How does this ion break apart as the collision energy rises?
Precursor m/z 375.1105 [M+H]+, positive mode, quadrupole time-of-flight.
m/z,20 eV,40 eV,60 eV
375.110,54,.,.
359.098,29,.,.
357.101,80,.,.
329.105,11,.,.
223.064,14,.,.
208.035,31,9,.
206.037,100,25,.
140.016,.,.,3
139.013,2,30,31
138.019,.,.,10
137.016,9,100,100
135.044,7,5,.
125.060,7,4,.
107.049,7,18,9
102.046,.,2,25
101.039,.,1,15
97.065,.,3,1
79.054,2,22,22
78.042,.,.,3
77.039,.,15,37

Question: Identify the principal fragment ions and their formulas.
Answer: 357.101 C19H18ClN2O3+, 329.105 C18H18ClN2O2+, 223.064 C11H12ClN2O+, 206.037 C11H9ClNO+, 107.049 C7H7O+, 79.054 C6H7+, 77.039 C6H5+
Question: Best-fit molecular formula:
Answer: C19H19ClN2O4
Question: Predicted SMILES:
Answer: C(=O)(NCc1nc(C)c(-c2ccc(Cl)cc2)o1)C1CC2(C1)CC2C(=O)O
